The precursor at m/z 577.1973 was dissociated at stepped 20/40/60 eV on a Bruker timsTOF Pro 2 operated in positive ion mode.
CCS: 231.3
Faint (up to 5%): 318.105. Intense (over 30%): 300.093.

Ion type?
[2M+Na]+
Formula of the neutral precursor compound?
C11H14F3N3O2
